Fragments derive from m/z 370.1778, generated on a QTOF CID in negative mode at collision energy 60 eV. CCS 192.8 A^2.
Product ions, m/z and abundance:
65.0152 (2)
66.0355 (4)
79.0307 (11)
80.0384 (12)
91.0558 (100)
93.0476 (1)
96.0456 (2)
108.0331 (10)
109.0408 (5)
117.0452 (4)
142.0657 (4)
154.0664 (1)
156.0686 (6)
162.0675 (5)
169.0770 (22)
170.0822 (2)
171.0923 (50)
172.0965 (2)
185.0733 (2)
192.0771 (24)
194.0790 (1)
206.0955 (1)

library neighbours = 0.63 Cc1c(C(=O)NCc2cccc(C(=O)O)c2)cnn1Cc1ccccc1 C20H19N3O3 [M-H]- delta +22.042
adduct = [M-H]-
neutral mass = 371.1845
formula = C20H25N3O4
rdbe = 10
groups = carboxylic acid, amide, benzene ring, pyrazole
name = 3-[1-(1-benzyl-5-methyl-1H-pyrazol-4-yl)-N-(oxan-4-yl)formamido]propanoic acid
smiles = c1ccccc1Cn1ncc(C(=O)N(CCC(=O)O)C2CCOCC2)c1C
